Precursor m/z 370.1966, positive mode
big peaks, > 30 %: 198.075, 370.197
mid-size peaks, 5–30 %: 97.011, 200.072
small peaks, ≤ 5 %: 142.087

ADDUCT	[M+H]+
CANDIDATE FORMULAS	C18H28FN3O2S (+1.9 ppm), C17H30ClF2NO3 (+3.0 ppm), C13H23N9O4 (+5.5 ppm); 51 CHNOPSFCl formulas within 10 ppm
FORMULA	C18H28FN3O2S
FRAGMENTS	198.075 C10H13FNS+; 97.011 C5H5S+
SMILES	C(O)(CN(C)CC1CC(F)CN1Cc1cccs1)CN1CCCC1=O
INSTRUMENT	Bruker timsTOF Pro 2
COLLISION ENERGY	20 eV
CCS	181.8
